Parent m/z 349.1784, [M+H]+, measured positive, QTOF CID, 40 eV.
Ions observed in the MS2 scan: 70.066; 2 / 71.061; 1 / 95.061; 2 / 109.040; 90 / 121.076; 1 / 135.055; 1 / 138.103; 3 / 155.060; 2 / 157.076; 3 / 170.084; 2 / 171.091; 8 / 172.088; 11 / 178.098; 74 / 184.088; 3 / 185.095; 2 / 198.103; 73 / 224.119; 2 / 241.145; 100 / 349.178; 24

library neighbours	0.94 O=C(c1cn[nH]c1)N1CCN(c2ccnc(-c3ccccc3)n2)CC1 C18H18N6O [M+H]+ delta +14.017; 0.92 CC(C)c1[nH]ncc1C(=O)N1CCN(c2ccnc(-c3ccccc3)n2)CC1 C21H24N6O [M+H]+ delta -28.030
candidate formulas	C15H28N2O5S (-2.2 ppm), C21H23F3O (+2.9 ppm), C19H20N6O (+3.6 ppm); 51 CHNOPSFCl formulas within 10 ppm
formula	C19H20N6O
smiles	Cc1[nH]ncc1C(=O)N1CCN(c2ccnc(-c3ccccc3)n2)CC1
